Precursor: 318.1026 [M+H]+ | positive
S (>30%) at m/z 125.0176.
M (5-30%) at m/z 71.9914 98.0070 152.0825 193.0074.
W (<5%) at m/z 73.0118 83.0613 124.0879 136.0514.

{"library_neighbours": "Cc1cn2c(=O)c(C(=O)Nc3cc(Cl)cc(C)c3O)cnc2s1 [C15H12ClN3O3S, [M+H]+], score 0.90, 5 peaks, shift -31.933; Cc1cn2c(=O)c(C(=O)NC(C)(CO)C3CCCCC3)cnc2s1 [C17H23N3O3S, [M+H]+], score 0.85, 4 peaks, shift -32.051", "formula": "C14H15N5O2S", "precursor_ion": "C14H16N5O2S+", "smiles": "Cc1cn2c(=O)c(C(=O)Nc3c(C)c(C)nn3C)cnc2s1", "instrument": "Bruker timsTOF Pro 2", "collision_energy": "60 eV", "ccs": "173.7"}
